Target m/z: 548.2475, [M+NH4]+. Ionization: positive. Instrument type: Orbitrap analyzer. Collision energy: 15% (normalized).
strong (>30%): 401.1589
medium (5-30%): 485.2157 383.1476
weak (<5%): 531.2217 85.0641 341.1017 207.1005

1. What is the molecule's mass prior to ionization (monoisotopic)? 530.2152
2. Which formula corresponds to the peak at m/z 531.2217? C28H35O10+
3. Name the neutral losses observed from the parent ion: H3N (ammonia from the adduct) to 531.2217
4. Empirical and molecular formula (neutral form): C28H34O10
5. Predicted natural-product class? Shikimates and Phenylpropanoids / Lignans / Dibenzocyclooctadienes lignans
6. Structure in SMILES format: C1Oc2c3c(cc4c2-c2c(cc(OC)c(OC)c2OC)C(OC(=O)C(C)(O)C1C)C(C)(O)C(C)C4)OCO3
7. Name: Gomisin D
8. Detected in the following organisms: Schisandra chinensis, Schisandra neglecta
